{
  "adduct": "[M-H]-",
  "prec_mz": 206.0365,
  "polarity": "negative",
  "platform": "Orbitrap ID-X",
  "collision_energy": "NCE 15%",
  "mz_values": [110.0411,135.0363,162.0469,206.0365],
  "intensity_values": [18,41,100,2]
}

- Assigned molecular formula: C9H6FN3O2
- Looking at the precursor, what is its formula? C9H5FN3O2-
- Give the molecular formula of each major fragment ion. 162.0469 C8H5FN3-
- How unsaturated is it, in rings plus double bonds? 8
- Enter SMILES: O=C(O)c1cnn(-c2ccc(F)cc2)n1
